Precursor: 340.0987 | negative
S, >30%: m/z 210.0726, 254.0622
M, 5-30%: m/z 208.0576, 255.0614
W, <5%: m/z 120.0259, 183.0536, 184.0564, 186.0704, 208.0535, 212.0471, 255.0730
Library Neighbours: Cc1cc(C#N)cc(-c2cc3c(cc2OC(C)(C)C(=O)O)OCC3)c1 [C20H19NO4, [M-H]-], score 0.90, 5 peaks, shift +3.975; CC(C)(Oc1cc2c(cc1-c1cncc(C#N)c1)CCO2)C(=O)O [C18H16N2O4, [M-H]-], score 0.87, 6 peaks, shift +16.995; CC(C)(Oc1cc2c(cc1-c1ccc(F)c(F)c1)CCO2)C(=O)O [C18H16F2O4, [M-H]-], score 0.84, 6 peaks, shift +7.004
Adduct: [M-H]-
Formula: C19H16FNO4
Precursor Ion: C19H15FNO4-
Fragments: 254.0622 C15H9FNO2-; 210.0726 C14H9FN-; 208.0576 C14H7FN-
Smiles: CC(C)(Oc1cc2c(cc1-c1cc(F)cc(C#N)c1)CCO2)C(=O)O
Instrument: Bruker timsTOF Pro 2
Collision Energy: 40 eV
Ccs: 184.8
